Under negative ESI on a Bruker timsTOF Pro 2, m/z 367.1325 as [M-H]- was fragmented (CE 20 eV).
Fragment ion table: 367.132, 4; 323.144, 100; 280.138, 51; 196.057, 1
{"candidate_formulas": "C17H24N2O5S (-2.2 ppm), C9H24Cl2F2N8O (-5.5 ppm), C13H25F4O5P (+6.0 ppm), C8H20F4N8O2S (+8.6 ppm); 98 CHNOPSFCl formulas within 10 ppm", "formula": "C17H24N2O5S", "fragments": "323.144 C16H23N2O3S-", "neutral_losses": "CO2 (carbon dioxide) to 323.144", "smiles": "CC(C)(C(=O)O)C(=O)NCc1cccc(S(=O)(=O)N2CCCCC2)c1"}
